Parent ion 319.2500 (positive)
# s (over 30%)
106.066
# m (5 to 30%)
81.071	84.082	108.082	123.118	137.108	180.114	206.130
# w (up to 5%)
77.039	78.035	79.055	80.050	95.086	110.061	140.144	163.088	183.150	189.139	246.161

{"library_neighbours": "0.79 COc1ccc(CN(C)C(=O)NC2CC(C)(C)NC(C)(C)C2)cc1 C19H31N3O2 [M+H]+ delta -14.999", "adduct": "[M+H]+", "candidate_formulas": "C15H31FN4O2 (-1.2 ppm), C18H30N4O (+2.4 ppm), C17H35ClN2O (-3.4 ppm), C18H38S2 (+3.9 ppm), C15H34N4OS (-8.2 ppm); 8 CHNOPSFCl formulas within 10 ppm", "formula": "C18H30N4O", "smiles": "CC(c1cccnc1)N(C)C(=O)NC1CC(C)(C)NC(C)(C)C1", "instrument": "Bruker timsTOF Pro 2", "collision_energy": "40 eV", "ccs": "178.0"}
